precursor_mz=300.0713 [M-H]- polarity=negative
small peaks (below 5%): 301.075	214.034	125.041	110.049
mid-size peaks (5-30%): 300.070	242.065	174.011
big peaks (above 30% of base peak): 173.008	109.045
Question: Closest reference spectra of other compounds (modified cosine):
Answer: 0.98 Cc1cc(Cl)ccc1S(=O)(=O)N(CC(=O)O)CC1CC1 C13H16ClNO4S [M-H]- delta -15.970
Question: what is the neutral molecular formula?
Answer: C13H16FNO4S
Question: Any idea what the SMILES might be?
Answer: Cc1cc(S(=O)(=O)N(CC(=O)O)C2CCC2)ccc1F
Question: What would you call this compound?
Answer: 2-(N-cyclobutyl-4-fluoro-3-methylbenzenesulfonamido)acetic acid
Question: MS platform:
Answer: Bruker timsTOF Pro 2
Question: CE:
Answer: 20/40/60 eV combined
Question: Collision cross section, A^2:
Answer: 175.6
